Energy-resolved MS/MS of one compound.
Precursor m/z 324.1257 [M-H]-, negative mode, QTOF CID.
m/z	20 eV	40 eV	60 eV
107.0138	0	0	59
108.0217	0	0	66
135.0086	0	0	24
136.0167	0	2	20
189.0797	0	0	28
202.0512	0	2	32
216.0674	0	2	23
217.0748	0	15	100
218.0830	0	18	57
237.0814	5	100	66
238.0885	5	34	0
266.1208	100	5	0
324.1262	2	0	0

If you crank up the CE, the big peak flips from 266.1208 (C14H17FNO3-) to 217.0748 (C12H11NO3-).
1. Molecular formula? C16H20FNO5
2. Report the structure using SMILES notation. CCOc1cc(C(=O)N2CC(C)C(F)C2)ccc1OCC(=O)O
3. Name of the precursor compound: rac-2-{2-ethoxy-4-[(3R,4R)-3-fluoro-4-methylpyrrolidine-1-carbonyl]phenoxy}acetic acid
